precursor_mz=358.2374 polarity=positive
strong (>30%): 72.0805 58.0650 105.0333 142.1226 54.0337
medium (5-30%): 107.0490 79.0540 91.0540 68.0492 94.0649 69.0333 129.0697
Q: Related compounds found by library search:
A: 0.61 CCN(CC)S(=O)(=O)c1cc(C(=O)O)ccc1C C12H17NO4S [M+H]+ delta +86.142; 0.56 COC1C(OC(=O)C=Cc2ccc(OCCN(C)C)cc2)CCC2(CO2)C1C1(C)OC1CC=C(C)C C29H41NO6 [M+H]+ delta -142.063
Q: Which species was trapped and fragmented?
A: [M+H]+
Q: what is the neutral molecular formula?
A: C22H31NO3
Q: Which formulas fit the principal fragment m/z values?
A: 142.1226 C8H16NO+; 107.0490 C7H7O+; 105.0333 C7H5O+; 91.0540 C7H7+; 79.0540 C6H7+; 72.0805 C4H10N+; 58.0650 C3H8N+; 54.0337 C3H4N+
Q: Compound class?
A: Benzenoids > Benzene and substituted derivatives
Q: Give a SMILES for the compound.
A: CCN(CC)CC#CCOC(=O)C(O)(c1ccccc1)C1CCCCC1
Q: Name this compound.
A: oxybutynin
Q: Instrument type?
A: Orbitrap ID-X
Q: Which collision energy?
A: NCE 60
